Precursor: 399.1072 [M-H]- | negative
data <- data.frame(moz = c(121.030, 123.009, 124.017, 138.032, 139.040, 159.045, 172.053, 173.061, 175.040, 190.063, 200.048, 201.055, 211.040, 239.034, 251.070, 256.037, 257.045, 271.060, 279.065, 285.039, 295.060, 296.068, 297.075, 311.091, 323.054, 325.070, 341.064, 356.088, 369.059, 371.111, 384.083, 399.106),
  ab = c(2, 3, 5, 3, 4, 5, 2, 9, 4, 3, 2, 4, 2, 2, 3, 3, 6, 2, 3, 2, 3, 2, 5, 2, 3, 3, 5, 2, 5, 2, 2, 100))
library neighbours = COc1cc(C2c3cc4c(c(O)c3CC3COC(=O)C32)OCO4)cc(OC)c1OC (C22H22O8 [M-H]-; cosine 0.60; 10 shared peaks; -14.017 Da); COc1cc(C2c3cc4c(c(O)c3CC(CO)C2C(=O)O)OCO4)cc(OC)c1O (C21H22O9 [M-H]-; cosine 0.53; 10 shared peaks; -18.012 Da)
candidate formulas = C10H13F5N10O2 (+0.4 ppm), C17H28Cl2FO3P (+1.9 ppm), C21H20O8 (-3.4 ppm), C17H24N2O5S2 (+4.5 ppm); 91 CHNOPSFCl formulas within 5 ppm
formula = C21H20O8
precursor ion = C21H19O8-
fragments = 341.064 C18H13O7-, 257.045 C14H9O5-, 173.061 C11H9O2-
class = Lignans, neolignans and related compounds / Lignan lactones
groups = lactone, phenol, methoxy, benzene ring
smiles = COc1cc(C2c3cc4c(c(O)c3CC3COC(=O)C32)OCO4)cc(OC)c1O
name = 4-hydroxy-9-(4-hydroxy-3,5-dimethoxy-phenyl)-5a,6,8a,9-tetrahydro-5H-isobenzofuro[6,5-f][1,3]benzodioxol-8-one
instrument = Orbitrap ID-X
collision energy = stepped or merged NCE 20/45/60
